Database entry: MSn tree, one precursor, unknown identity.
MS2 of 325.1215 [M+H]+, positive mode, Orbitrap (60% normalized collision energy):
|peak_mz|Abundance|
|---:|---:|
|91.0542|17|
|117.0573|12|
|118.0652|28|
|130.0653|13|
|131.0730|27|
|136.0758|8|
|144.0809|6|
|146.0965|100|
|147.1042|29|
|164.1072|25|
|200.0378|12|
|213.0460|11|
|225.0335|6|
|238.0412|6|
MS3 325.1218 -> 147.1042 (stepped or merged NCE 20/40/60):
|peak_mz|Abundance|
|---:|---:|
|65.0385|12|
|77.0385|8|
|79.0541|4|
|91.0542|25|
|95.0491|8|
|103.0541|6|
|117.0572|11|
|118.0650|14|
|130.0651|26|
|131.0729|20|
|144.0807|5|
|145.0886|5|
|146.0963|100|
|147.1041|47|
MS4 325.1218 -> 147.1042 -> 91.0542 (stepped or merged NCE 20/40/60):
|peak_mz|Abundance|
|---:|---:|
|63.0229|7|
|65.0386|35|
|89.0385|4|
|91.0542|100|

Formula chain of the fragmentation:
C15H21N2O4S+ -(C5H8NO4S)-> C10H13N+ -(C3H6N)-> C7H7+
{"formula": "C15H20N2O4S", "smiles": "CN1CCCc2ccc(S(=O)(=O)NC(=O)C3(C)COC3)cc21", "name": "3-methyl-N-[(1-methyl-1,2,3,4-tetrahydroquinolin-7-yl)sulfonyl]oxetane-3-carboxamide"}
